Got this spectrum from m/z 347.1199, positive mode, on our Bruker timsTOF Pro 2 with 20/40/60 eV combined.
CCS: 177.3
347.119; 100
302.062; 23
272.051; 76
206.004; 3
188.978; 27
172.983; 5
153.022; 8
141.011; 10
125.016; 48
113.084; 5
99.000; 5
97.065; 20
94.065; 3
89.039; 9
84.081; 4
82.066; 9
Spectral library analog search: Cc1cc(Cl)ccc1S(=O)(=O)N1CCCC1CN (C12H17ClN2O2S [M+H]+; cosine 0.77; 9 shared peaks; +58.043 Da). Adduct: [M+H]+. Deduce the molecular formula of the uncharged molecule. C15H23ClN2O3S. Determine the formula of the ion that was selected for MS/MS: C15H24ClN2O3S+. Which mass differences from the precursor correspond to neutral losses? C2H7N (dimethylamine or ethylamine) to 302.062. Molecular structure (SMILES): Cc1ccc(S(=O)(=O)NCC2(N(C)C)CCOCC2)c(Cl)c1.
